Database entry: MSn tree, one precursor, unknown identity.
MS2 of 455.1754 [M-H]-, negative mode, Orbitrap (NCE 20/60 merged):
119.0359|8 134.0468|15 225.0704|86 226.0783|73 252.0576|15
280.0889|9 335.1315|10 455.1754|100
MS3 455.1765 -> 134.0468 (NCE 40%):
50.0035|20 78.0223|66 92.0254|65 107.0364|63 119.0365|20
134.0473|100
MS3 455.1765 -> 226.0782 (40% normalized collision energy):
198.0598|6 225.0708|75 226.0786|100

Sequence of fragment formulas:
C24H20FN8O- -(C19H16FN3O)-> C5H4N5-
C24H20FN8O- -(C11H11N5O)-> C13H9FN3-
Predicted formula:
C24H21FN8O
SMILES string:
O=C(Nc1ccc2nc(-c3cccc(F)c3)[nH]c2c1)C1CCN(c2ccc3nncn3n2)CC1
